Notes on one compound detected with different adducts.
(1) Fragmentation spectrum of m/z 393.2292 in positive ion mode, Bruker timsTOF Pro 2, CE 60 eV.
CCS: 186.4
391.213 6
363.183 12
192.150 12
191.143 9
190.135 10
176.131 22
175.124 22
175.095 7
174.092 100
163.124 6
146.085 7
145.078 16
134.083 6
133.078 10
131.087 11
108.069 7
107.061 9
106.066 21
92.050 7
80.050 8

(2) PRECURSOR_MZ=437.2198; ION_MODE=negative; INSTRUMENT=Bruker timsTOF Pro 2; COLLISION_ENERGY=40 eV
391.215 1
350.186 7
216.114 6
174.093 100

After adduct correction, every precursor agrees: 392.2219 from 393.2292 as [M+H]+; 392.2216 from 437.2198 as [M+HCOO]-.
formula	C23H28N4O2
fragments	from the [M+H]+ precursor, 176.131 C11H16N2+, 175.124 C11H15N2+, 174.092 C11H12NO+, 145.078 C9H9N2+, 106.066 C7H8N+
name	2-[4-(2-oxopyrrolidin-1-yl)phenyl]-N-{[2-(piperidin-1-yl)pyridin-4-yl]methyl}acetamide
smiles	O=C(Cc1ccc(N2CCCC2=O)cc1)NCc1ccnc(N2CCCCC2)c1
